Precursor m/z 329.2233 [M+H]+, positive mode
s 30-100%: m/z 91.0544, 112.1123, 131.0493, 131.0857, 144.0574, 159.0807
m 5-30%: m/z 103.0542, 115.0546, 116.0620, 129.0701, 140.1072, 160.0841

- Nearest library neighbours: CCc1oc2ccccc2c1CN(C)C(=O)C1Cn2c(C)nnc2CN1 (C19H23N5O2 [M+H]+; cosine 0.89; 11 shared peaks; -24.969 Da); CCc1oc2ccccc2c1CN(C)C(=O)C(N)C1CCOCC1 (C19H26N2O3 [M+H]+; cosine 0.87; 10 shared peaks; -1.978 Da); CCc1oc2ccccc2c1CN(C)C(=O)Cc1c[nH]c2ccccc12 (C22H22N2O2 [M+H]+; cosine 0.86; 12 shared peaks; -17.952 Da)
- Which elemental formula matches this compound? C20H28N2O2
- Give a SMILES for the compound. CCc1oc2ccccc2c1CN(C)C(=O)C1(C)CCN(C)CC1
- Instrument: Bruker timsTOF Pro 2
- Collision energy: 60 eV
- CCS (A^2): 175.8
